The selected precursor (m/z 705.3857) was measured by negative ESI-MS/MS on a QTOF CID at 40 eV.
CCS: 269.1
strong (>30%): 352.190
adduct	[2M-H]-
formula	C18H23N7O
fragments	352.190 C18H22N7O-
